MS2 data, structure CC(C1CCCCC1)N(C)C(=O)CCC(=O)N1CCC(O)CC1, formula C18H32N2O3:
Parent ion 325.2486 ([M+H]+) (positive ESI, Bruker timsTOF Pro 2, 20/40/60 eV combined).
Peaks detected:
224.165; 1000 (C13H22NO2+) / 184.098; 639 (C9H14NO3+) / 114.055; 393 (C5H8NO2+) / 156.103; 114 (C8H14NO2+) / 84.081; 90 (C5H10N+) / 86.060; 90 (C4H8NO+) / 325.249; 79 (C18H33N2O3+) / 69.070; 78 (C5H9+) / 111.117; 48 (C8H15+) / 128.071; 27 (C6H10NO2+) / 100.040; 26 (C4H6NO2+)
Ion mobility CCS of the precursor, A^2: 187.8
